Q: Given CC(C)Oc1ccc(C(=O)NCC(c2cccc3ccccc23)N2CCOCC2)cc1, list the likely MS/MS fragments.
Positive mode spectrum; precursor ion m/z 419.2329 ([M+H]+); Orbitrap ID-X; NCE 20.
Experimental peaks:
```
332.164=100
163.075=70
71.085=13
149.023=13
85.101=9
419.232=7
57.070=5
121.029=3
```
